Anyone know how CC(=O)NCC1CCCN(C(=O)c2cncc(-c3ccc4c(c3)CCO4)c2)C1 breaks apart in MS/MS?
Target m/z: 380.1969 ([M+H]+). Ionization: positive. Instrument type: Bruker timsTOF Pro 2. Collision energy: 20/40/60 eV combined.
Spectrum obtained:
peak | Mass | RA
1 | 380.1990 | 999
2 | 196.0767 | 654
3 | 224.0717 | 453
4 | 167.0739 | 169
5 | 168.0805 | 140
6 | 338.1873 | 80
7 | 141.0705 | 69
Collision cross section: 198.9
